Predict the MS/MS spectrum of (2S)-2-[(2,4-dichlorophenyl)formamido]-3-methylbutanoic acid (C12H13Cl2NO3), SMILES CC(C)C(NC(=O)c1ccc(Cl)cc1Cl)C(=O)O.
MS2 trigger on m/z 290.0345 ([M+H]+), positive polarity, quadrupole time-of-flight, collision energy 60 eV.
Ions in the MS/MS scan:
> 30 %: 144.9613; 108.9842; 172.9615
5–30 %: 74.0151
